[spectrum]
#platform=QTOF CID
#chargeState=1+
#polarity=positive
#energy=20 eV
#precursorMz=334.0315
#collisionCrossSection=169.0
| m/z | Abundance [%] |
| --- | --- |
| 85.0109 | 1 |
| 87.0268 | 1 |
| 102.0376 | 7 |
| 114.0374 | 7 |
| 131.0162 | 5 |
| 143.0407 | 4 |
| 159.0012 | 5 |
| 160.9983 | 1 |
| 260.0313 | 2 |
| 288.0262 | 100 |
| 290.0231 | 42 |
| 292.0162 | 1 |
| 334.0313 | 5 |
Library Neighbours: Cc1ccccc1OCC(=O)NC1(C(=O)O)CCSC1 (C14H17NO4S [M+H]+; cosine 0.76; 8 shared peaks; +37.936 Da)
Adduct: [M+H]+
Formula: C13H13ClFNO4S
Fragments: 288.0262 C12H12ClFNO2S+; 114.0374 C5H8NS+; 102.0376 C4H8NS+
Neutral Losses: CH2O2 (formic acid (or H2O + CO)) to 288.0262
Name: 3-[2-(2-chloro-4-fluorophenoxy)acetamido]thiolane-3-carboxylic acid
Smiles: C1(NC(=O)COc2ccc(F)cc2Cl)(C(=O)O)CCSC1
